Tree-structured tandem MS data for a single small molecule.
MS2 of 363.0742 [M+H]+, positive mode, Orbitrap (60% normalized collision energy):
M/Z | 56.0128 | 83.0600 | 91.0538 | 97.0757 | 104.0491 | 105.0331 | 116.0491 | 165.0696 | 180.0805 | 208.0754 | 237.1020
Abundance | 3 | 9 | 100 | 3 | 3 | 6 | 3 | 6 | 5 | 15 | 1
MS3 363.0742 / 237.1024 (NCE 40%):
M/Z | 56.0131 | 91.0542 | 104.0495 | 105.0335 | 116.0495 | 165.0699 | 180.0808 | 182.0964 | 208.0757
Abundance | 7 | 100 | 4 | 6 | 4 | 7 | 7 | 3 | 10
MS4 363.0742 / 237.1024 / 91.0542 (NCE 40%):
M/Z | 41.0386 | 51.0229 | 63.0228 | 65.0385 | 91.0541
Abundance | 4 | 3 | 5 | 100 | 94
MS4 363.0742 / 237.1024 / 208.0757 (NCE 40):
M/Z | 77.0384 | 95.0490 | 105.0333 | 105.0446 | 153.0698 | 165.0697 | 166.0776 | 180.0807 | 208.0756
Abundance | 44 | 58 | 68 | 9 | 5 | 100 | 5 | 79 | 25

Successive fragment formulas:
C16H16N2O6P+, minus CH3O5P gives C15H13N2O+, minus C8H6N2O gives C7H7+
C16H16N2O6P+, minus CH3O5P gives C15H13N2O+, minus CH3N gives C14H10NO+
formula: C16H15N2O6P
name: Fosphenytoin
smiles: O=C1NC(c2ccccc2)(c2ccccc2)C(=O)N1COP(=O)(O)O
